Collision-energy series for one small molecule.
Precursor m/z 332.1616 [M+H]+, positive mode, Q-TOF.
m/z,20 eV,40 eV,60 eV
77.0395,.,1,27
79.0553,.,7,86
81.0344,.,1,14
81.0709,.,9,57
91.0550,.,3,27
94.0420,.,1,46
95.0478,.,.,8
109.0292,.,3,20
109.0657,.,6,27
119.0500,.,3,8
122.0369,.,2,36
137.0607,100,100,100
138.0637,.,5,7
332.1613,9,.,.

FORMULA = C17H21N3O4
NAME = 1-{1-[2-(propan-2-yl)furan-3-carbonyl]piperidin-4-yl}-1H-pyrazole-4-carboxylic acid
SMILES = CC(C)c1occc1C(=O)N1CCC(n2cc(C(=O)O)cn2)CC1
